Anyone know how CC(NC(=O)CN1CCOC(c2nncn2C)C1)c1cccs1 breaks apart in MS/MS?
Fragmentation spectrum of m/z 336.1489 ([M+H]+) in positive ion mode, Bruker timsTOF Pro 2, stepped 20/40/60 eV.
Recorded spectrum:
**Major, > 30 %** 110.0716 111.0267 181.1089 226.1307
**Moderate, 5–30 %** 77.0385 98.0603 336.1495
**Minor, ≤ 5 %** 113.0224
CCS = 179.7
